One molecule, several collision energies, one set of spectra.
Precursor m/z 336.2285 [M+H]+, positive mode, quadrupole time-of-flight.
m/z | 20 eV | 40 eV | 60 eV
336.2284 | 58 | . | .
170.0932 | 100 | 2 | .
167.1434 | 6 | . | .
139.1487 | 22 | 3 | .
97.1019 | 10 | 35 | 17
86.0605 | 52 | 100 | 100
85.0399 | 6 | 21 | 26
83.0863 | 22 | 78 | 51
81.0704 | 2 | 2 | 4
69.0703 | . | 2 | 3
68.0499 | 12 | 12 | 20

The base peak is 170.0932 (C7H12N3O2+) when the collision energy is low and 86.0605 (C4H8NO+) when it is high.
{"fragments": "170.0932 C7H12N3O2+, 139.1487 C10H19+, 97.1019 C7H13+, 86.0605 C4H8NO+, 85.0399 C3H5N2O+, 83.0863 C6H11+, 68.0499 C4H6N+", "formula": "C18H29N3O3", "smiles": "CCCCC1CCC(C(=O)N2CC(O)CC2c2nnc(C)o2)CC1"}
